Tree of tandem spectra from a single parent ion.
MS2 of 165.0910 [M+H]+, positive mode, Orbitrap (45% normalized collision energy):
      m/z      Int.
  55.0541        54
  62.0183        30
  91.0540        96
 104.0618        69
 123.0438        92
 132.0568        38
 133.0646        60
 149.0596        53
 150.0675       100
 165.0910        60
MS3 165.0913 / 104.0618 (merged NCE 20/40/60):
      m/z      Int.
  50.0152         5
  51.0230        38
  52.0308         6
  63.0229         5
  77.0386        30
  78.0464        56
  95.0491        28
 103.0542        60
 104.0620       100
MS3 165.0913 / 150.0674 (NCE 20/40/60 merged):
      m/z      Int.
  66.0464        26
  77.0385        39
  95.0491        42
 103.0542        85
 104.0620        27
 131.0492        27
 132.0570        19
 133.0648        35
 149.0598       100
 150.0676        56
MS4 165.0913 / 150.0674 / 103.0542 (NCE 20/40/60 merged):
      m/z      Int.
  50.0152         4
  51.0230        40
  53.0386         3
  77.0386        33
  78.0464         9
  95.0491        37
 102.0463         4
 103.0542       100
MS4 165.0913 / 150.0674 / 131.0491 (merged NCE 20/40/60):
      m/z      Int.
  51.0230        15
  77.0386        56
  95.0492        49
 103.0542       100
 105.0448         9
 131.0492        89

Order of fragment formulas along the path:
C10H13O2+, minus C2H5O2 gives C8H8+
C10H13O2+, minus CH3 gives C9H10O2+, minus CH3O2 gives C8H7+
C10H13O2+, minus CH3 gives C9H10O2+, minus H3O gives C9H7O+
{"formula": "C10H12O2", "class": "Tropolones", "smiles": "CC(C)c1cccc(O)c(=O)c1", "name": "hinokitiol", "main_family": "Cupressaceae"}
